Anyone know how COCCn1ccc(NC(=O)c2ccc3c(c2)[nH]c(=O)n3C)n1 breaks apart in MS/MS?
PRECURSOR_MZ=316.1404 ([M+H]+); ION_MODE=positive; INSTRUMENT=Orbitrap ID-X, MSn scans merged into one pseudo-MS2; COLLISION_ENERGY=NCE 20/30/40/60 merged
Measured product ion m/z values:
59.049 7 C3H7O+
65.039 24
80.049 5 C5H6N+
92.049 35
106.053 6 C6H6N2+
107.060 6 C6H7N2+
119.060 37 C7H7N2+
134.048 10 C7H6N2O+
136.051 15 C6H6N3O+
147.055 36 C8H7N2O+
149.071 56 C8H9N2O+
159.055 11 C9H7N2O+
165.066 44
168.077 20 C7H10N3O2+
173.058 24 C9H7N3O+
175.050 99 C9H7N2O2+
240.088 18 C12H10N5O+
266.104 6 C14H12N5O+
298.130 100 C15H16N5O2+
316.141 81 C15H18N5O3+
